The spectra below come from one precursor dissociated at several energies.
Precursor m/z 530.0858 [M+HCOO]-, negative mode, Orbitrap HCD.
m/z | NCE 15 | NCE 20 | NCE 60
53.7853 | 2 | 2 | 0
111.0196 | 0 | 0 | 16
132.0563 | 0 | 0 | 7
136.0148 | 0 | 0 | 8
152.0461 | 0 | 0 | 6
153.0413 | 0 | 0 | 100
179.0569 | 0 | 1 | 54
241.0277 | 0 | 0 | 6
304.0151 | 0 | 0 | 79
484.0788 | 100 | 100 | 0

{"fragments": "484.0788 C20H16Cl2N9O2-", "formula": "C20H17Cl2N9O2", "smiles": "Nc1nc(NCCNc2ncc(-n3ccnc3)c(-c3ccc(Cl)cc3Cl)n2)ccc1[N+](=O)[O-]"}
